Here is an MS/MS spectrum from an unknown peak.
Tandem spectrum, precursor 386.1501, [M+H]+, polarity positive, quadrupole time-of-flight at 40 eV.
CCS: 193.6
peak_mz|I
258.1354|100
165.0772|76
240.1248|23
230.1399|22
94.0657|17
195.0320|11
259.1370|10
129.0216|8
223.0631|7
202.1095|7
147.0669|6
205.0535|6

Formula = C18H20ClN7O
Rdbe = 12
Groups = amide, aniline nitrogen, pyridine, piperidine, pyrazole, pyrimidine, aryl chloride
Smiles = Cc1nc(N2CCCC(C(=O)Nc3ccc(Cl)cn3)C2)c2cnn(C)c2n1
